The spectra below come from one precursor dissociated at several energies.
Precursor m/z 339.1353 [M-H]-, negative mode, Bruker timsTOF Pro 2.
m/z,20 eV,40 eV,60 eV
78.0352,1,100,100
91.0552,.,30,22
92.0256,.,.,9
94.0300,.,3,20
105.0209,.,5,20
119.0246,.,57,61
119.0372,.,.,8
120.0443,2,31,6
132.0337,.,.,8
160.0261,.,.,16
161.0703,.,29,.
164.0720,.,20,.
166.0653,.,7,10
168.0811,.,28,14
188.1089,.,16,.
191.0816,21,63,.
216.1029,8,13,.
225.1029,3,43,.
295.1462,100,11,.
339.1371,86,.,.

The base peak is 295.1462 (C18H19N2O2-) when the collision energy is low and 78.0352 (C5H4N-) when it is high.
fragments: 295.1462 C18H19N2O2-, 225.1029 C14H13N2O-, 216.1029 C13H14NO2-, 191.0816 C10H11N2O2-, 188.1089 C12H14NO-, 168.0811 C12H10N-, 166.0653 C12H8N-, 120.0443 C7H6NO-
formula: C19H20N2O4
smiles: O=C(O)c1ccc(C(=O)N(CCc2ccccc2)C2CCOC2)cn1
